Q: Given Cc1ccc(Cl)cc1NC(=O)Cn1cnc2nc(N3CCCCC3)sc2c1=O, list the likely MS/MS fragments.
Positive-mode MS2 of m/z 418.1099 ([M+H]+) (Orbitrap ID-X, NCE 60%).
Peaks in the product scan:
111.0911|2%, 147.0673|2%, 154.0414|4%, 181.0175|4%, 210.0692|2%, 219.0699|5%, 221.0855|11%, 222.0696|4%, 237.0805|100%, 249.0806|11%
